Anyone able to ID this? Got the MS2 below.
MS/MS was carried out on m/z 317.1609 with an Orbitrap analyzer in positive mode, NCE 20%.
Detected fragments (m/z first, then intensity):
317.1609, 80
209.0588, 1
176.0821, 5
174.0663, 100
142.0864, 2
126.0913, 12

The [M+H]+ assignment implies a neutral mass of 317.1609 - 1.0073 = 316.1536 Da.
Formula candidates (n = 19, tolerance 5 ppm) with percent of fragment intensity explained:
C16H20N4O3 +0.3 ppm, 99%
C8H22ClFN8O2 -0.6 ppm, 88%
C10H21N8O2P +3.5 ppm, 17%
Fragment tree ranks C16H20N4O3 first (+0.3 ppm, RDBE 9).
Consistent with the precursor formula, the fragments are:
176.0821 C9H10N3O+, loss of C7H11NO2
174.0663 C9H8N3O+, loss of C7H13NO2
126.0913 C7H12NO+, loss of C9H9N3O2
Taken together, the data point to 2-(1-{1,3-dimethyl-1H-pyrazolo[3,4-b]pyridine-5-carbonyl}piperidin-3-yl)acetic acid (C16H20N4O3; Cc1nn(C)c2ncc(C(=O)N3CCCC(CC(=O)O)C3)cc12).
